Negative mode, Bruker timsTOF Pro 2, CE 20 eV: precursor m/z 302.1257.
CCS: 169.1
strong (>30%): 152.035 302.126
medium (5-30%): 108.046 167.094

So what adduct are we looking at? [M-H]-. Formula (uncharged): C14H17N5O3. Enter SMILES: Cc1n[nH]c(C2CN(C(=O)c3cncc(C)c3O)CCO2)n1.
